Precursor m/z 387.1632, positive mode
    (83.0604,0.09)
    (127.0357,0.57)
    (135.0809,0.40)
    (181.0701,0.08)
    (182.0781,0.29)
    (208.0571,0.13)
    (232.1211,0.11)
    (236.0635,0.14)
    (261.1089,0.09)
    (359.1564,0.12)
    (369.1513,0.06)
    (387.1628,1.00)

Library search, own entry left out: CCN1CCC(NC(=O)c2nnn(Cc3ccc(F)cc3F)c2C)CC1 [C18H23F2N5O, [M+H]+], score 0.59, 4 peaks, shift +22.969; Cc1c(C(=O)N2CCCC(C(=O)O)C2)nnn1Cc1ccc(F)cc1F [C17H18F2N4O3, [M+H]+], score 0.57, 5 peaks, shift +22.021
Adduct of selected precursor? [M+H]+
So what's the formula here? C20H20F2N4O2
Functional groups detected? amide, methoxy, benzene ring, aryl fluoride
Predicted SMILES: COc1cccc(CCNC(=O)c2nnn(Cc3ccc(F)cc3F)c2C)c1
Any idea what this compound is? 1-[(2,4-difluorophenyl)methyl]-N-[2-(3-methoxyphenyl)ethyl]-5-methyl-1H-1,2,3-triazole-4-carboxamide
MS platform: Bruker timsTOF Pro 2
Which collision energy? 20 eV
CCS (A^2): 188.2
